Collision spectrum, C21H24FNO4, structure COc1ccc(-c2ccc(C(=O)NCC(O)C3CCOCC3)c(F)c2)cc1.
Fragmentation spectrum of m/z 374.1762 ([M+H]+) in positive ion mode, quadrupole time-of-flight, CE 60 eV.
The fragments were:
157.0458 [0.14]
158.0535 [0.67]
170.0535 [0.35]
186.0483 [1.00]
200.0639 [0.05]
201.0717 [0.45]
214.0433 [0.23]
229.0666 [0.67]
